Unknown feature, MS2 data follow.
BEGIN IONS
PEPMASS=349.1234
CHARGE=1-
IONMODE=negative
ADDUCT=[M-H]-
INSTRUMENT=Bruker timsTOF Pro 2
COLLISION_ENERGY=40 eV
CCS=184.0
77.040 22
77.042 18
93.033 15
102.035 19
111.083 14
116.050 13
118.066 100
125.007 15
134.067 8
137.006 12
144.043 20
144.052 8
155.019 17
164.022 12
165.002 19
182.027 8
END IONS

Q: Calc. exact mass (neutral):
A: 350.1300
Q: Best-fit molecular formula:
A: C17H22N2O4S
Q: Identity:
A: 1-(1,1-dioxo-2,3-dihydro-1lambda6-benzothiophen-3-yl)-3-{[2-(prop-1-en-2-yl)oxolan-3-yl]methyl}urea
Q: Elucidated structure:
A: C1CC(CNC(=O)NC2CS(=O)(=O)c3ccccc32)C(C(=C)C)O1
